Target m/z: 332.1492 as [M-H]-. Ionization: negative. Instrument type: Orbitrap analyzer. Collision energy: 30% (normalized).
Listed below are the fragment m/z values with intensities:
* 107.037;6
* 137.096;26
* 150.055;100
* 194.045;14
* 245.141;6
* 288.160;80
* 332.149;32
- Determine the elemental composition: C18H23NO5
- Assigned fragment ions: 288.160 C17H22NO3-, 194.045 C9H8NO4-, 150.055 C8H8NO2-, 137.096 C9H13O-, 107.037 C6H5NO-
- Contained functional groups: carboxylic acid, ester, amide, benzene ring
- What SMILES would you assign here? CC(=O)Oc1ccc(NC(=O)CCC2CCCCC2)c(C(=O)O)c1
